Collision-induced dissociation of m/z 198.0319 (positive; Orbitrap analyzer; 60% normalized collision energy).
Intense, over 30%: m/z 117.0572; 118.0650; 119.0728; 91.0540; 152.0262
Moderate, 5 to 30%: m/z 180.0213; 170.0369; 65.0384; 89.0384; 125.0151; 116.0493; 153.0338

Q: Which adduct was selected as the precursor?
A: [M+H]+
Q: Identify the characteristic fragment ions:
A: 125.0151 = chlorobenzyl, 91.0540 = benzyl/tropylium
Q: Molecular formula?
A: C9H8ClNO2
Q: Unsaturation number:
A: 6
Q: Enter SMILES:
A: O=C(O)c1cc2c(cc1Cl)NCC2
